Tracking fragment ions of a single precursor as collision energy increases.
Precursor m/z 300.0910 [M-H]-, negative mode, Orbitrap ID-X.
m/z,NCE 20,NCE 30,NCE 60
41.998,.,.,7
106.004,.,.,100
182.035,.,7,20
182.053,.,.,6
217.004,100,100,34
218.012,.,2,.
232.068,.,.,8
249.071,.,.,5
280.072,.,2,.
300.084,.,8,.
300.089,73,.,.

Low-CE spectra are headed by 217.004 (C10H4ClN3O-); high-CE spectra are headed by 106.004 (C4N3O-).
FORMULA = C16H16ClN3O
SMILES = N#Cc1nc(-c2ccccc2Cl)oc1NC1CCCCC1
